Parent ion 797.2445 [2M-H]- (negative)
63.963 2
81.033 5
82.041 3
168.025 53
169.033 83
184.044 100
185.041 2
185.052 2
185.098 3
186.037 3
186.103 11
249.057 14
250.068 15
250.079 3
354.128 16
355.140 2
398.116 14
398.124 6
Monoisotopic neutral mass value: 399.1253
What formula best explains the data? C20H21N3O4S
Structure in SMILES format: Cc1cc(S(=O)(=O)Nc2ccn(C(C)c3ccccc3)n2)cc(C(=O)O)c1C
Title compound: 2,3-dimethyl-5-{[1-(1-phenylethyl)-1H-pyrazol-3-yl]sulfamoyl}benzoic acid
MS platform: Bruker timsTOF Pro 2
CE: 60 eV
Collision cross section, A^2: 262.7
